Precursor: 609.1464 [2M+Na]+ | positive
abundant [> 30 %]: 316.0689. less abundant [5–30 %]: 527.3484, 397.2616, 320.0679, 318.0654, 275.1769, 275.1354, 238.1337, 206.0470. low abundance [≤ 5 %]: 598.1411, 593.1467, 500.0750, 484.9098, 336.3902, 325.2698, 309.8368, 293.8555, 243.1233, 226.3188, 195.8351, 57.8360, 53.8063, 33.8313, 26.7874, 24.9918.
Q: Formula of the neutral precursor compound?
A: C11H12ClN7O
Q: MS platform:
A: Bruker timsTOF Pro 2
Q: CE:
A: 60 eV
Q: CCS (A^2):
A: 250.0
